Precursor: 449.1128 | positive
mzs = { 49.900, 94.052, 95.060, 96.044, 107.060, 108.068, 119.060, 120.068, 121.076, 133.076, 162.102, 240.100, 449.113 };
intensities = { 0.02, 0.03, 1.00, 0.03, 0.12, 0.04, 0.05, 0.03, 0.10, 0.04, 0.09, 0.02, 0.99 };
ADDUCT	[M+H]+
FORMULA	C20H24N4O2S3
NAME	1-{[4-(4-TERT-BUTYL-1,3-THIAZOL-2-YL)THIOPHEN-2-YL]SULFONYL}-4-(PYRIDIN-2-YL)PIPERAZINE
SMILES	CC(C)(C)c1csc(-c2csc(S(=O)(=O)N3CCN(c4ccccn4)CC3)c2)n1
INSTRUMENT	Orbitrap ID-X
COLLISION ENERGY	stepped or merged NCE 20/45/60
